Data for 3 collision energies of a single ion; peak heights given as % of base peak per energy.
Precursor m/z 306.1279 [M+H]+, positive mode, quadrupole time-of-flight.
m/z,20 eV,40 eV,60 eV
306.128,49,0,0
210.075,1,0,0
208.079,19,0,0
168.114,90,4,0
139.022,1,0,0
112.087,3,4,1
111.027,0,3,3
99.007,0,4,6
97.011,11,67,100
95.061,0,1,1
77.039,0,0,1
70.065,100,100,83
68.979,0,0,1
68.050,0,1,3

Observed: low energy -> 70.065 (C4H8N+) base peak; high energy -> 97.011 (C5H5S+) base peak.
{"fragments": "208.079 C11H14NOS+, 168.114 C8H14N3O+, 97.011 C5H5S+, 70.065 C4H8N+", "formula": "C15H19N3O2S", "smiles": "CCc1nc(C2CCCN2C(=O)CCc2cccs2)no1"}
